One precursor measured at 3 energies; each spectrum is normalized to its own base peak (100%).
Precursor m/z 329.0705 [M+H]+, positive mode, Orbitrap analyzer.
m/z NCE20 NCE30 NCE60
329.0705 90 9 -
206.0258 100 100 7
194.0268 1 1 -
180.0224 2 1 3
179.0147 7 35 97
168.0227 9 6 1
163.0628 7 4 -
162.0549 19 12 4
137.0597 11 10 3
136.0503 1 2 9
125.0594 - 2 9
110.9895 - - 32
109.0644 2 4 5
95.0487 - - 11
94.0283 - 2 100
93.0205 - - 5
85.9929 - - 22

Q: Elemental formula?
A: C15H12N4O3S
Q: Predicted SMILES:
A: c12nnc(-c3ccco3)n1nc(COc1cccc(OC)c1)s2
